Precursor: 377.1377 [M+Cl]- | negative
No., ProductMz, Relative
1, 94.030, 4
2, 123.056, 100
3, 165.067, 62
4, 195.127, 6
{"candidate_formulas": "C18H22N4O3 (-2.6 ppm), C17H30Cl2F2 (-2.8 ppm), C15H23FN4O4 (-5.9 ppm); 50 CHNOPSFCl formulas within 10 ppm", "formula": "C18H22N4O3", "fragments": "165.067 C8H9N2O2-, 123.056 C6H7N2O-, 94.030 C5H4NO-", "name": "N-[(4-{[1-(3-methyl-1H-pyrrole-2-carbonyl)pyrrolidin-3-yl]oxy}pyridin-2-yl)methyl]acetamide", "smiles": "C(C)(=O)NCc1cc(OC2CCN(C(=O)c3[nH]ccc3C)C2)ccn1", "instrument": "Bruker timsTOF Pro 2", "collision_energy": "40 eV", "ccs": "190.8"}
